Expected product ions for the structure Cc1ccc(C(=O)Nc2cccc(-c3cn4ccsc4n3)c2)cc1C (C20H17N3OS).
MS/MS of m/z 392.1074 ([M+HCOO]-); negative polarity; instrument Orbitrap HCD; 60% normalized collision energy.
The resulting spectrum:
41.9980 5 CNO-
44.9976 100
208.0506 15
213.0117 3
240.0226 22 C12H6N3OS-
346.1009 9 C20H16N3OS-
